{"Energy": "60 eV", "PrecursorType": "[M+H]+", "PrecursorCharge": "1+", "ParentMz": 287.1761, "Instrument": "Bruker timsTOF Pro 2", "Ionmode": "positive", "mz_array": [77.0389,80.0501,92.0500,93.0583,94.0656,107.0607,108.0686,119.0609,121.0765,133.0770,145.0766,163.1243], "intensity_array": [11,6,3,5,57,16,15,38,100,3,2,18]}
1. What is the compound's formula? C17H22N2O2
2. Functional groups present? amide; benzene ring
3. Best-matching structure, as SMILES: CC(=O)N1CC(C)CN(C(=O)C2CCC2)c2ccccc21
